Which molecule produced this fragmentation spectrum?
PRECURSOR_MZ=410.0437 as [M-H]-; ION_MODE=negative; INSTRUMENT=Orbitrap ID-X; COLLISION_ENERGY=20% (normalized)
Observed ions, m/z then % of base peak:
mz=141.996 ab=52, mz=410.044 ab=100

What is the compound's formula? C20H14FN3O2S2. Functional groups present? aniline nitrogen, sulfonamide, benzene ring, pyridine, thiazole, aryl fluoride. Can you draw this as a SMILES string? c1ccc(S(=O)(=O)Nc2ccccc2-c2csc(-c3ccccc3F)n2)cn1.
